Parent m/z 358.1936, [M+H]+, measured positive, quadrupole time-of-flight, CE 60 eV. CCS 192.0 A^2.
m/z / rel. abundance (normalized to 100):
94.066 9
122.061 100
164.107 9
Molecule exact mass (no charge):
357.1853
Ion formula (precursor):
C20H25FN3O2+
Can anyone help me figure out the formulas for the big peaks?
164.107 C10H14NO+; 122.061 C7H8NO+
State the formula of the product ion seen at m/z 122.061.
C7H8NO+
What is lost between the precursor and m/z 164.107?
C10H11FN2O
What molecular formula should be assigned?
C20H24FN3O2
Number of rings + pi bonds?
10
Which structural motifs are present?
amide; lactam; benzene ring; aryl fluoride
Which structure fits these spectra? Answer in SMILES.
C1(NC(=O)c2cc(C)n(C(C)C)c2C)CCN(c2ccccc2F)C1=O
Identify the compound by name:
N-[1-(2-fluorophenyl)-2-oxopyrrolidin-3-yl]-2,5-dimethyl-1-(propan-2-yl)-1H-pyrrole-3-carboxamide
